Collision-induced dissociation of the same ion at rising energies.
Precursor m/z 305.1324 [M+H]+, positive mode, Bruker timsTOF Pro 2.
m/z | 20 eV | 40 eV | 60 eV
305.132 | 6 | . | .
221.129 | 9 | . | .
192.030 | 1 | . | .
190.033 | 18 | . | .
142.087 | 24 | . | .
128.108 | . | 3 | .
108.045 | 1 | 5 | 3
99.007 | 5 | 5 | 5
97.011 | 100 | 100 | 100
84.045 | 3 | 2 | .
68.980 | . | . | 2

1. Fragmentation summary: 190.033 C10H8NOS+; 142.087 C7H12NO2+; 97.011 C5H5S+
2. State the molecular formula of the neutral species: C16H20N2O2S
3. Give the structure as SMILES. CC1CN(C(=O)c2cccn2Cc2cccs2)CC(C)O1
